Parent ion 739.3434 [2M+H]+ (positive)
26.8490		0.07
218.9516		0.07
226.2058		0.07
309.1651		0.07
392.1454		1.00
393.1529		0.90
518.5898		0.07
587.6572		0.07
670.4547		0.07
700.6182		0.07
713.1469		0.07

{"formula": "C20H23N3O4", "instrument": "Bruker timsTOF Pro 2", "collision_energy": "40 eV", "ccs": "257.9"}
